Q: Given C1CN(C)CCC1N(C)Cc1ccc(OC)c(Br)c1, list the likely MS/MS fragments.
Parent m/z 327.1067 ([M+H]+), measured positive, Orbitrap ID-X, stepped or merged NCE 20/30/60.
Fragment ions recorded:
327.107 25
198.975 100
105.033 16
98.096 30
77.038 7
70.065 6
55.054 6
